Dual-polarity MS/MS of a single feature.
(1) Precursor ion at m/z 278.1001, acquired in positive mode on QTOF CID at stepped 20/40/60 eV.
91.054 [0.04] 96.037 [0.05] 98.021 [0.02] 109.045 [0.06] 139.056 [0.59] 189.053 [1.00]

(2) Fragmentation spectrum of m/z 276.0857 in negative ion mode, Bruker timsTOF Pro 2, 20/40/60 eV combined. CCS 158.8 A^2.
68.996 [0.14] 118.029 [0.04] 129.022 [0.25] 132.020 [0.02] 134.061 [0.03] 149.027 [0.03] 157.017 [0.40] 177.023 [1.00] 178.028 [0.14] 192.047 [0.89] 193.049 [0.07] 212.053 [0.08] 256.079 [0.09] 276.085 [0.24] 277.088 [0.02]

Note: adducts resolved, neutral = 277.0928 from 278.1001 as [M+H]+, 277.0930 from 276.0857 as [M-H]-.
Q: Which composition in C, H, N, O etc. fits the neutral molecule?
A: C12H14F3NO3
Q: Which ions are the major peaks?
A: from the [M-H]- precursor, 256.079 C12H12F2NO3-, 212.053 C10H8F2NO2-, 192.047 C10H7FNO2-, 68.996 CF3-
Q: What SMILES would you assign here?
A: COc1ccc(C(NC(=O)C(C)O)C(F)(F)F)cc1
Q: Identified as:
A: 2-hydroxy-N-[2,2,2-trifluoro-1-(4-methoxyphenyl)ethyl]propanamide
